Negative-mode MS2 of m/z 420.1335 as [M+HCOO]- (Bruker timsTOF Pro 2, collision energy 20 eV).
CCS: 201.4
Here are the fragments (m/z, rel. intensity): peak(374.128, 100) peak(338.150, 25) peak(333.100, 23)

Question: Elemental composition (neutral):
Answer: C19H22ClN3O3
Question: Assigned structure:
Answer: Cc1ccccc1C(=O)NC1CCN(C(=O)Cc2c(C)noc2Cl)CC1
Question: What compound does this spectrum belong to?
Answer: N-{1-[2-(5-chloro-3-methyl-1,2-oxazol-4-yl)acetyl]piperidin-4-yl}-2-methylbenzamide
